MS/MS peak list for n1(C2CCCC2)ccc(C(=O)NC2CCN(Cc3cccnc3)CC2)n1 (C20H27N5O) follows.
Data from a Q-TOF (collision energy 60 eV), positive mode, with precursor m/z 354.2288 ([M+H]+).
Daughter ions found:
65.0393 63
80.0499 24
82.0656 181
92.0499 999
94.0654 217
95.0245 443
163.0870 103
175.1242 55
CCS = 194.4
